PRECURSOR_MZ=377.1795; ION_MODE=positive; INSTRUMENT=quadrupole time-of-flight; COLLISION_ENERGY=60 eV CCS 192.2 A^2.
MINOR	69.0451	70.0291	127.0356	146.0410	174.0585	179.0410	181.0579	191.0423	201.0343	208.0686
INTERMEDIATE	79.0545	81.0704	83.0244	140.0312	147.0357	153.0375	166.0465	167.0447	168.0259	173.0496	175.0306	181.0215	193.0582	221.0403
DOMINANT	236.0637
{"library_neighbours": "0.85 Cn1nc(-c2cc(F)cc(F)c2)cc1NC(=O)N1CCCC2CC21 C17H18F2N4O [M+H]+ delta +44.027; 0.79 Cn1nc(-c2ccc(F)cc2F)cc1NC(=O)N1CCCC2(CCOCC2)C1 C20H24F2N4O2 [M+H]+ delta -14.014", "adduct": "[M+H]+", "formula": "C19H22F2N4O2", "groups": "urea, benzene ring, pyrazole, aryl fluoride", "smiles": "Cn1nc(-c2ccc(F)cc2F)cc1NC(=O)N1CCOCC2(CCC2)C1"}
